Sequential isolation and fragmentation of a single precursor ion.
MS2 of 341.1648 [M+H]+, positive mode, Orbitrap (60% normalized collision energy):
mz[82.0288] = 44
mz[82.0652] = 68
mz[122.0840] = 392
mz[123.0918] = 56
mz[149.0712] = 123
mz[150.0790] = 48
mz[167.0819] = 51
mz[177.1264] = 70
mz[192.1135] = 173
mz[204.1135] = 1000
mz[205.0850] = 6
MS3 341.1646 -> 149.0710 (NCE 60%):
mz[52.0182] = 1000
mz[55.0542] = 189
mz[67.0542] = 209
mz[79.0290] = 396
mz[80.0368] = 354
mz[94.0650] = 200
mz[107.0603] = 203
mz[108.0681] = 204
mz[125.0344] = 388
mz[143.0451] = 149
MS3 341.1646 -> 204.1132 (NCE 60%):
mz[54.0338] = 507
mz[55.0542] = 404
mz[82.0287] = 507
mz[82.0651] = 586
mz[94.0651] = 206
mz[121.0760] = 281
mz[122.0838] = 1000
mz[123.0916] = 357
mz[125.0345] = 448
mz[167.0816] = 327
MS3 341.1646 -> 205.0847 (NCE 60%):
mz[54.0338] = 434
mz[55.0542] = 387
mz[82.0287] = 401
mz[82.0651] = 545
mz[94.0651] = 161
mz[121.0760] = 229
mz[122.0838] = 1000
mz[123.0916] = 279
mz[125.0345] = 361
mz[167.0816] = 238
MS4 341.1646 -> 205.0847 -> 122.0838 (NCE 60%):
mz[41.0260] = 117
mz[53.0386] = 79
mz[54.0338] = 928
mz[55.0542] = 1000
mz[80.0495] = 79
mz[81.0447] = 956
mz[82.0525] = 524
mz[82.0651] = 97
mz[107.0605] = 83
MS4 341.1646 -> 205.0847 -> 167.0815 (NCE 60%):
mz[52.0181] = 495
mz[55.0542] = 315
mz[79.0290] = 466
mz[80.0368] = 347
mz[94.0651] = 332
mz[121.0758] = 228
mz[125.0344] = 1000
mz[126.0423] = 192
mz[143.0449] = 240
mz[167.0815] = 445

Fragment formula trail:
C15H25N4O3S+ -(C7H16N2O2S)-> C8H9N2O+
C15H25N4O3S+ -(C4H11NO2S)-> C11H14N3O+
C15H25N4O3S+ -(C5H14NOS)-> C10H11N3O2+ -(C3HNO2)-> C7H10N2+
C15H25N4O3S+ -(C5H14NOS)-> C10H11N3O2+ -(C2N)-> C8H11N2O2+
formula: C15H24N4O3S
smiles: CON(C)C(=O)C(CCSC)NC(=O)c1cnc2n1CCCC2
